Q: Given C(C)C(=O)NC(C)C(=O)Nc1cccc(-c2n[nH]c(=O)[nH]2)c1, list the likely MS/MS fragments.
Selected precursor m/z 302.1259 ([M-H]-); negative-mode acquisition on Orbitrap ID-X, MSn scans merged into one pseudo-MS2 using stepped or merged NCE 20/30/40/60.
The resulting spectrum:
41.9984  36
103.0428  3
117.0459  7
131.0489  4
132.0567  2
174.0546  4
175.0624  52
188.0828  4
201.0781  2
203.0937  5
246.0994  100
302.1249  5
